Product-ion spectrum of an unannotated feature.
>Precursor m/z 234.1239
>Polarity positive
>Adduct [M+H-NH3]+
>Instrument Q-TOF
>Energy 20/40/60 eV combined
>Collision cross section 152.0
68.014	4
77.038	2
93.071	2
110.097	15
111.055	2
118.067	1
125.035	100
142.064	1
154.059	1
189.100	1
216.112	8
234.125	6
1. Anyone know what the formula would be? C12H18N4O2
2. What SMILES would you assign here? Cn1nc(C(=O)NC2CC(N)C23CCC3)cc1O
